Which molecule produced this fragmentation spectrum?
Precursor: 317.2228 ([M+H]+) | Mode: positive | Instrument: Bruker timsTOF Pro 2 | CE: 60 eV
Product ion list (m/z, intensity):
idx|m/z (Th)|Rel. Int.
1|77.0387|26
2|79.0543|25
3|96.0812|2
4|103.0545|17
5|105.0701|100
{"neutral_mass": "316.2151", "precursor_ion": "C19H29N2O2+", "fragments": "105.0701 C8H9+; 103.0545 C8H7+; 79.0543 C6H7+; 77.0387 C6H5+", "formula": "C19H28N2O2", "rdbe": "7", "smiles": "Cc1ccc(CN2CCC(CNC(=O)C3(O)CCC3)CC2)cc1"}
